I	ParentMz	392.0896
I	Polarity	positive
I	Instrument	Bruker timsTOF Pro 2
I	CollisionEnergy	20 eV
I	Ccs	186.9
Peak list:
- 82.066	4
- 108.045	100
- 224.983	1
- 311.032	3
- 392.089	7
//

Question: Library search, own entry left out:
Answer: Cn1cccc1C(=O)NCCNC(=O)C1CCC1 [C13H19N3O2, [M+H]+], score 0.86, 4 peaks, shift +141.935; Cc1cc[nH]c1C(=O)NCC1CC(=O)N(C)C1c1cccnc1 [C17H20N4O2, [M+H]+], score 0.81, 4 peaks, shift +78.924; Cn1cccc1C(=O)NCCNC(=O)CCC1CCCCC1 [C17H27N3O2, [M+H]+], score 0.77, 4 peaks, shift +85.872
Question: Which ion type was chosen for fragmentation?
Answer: [M+H]+
Question: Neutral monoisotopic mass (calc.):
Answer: 391.0814
Question: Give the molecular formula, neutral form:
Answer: C15H16F3N3O4S
Question: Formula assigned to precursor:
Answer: C15H17F3N3O4S+
Question: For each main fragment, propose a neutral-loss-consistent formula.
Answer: 108.045 C6H6NO+; 82.066 C5H8N+
Question: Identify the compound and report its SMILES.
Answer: Cn1cccc1C(=O)NCCNS(=O)(=O)c1ccc(OC(F)(F)F)cc1
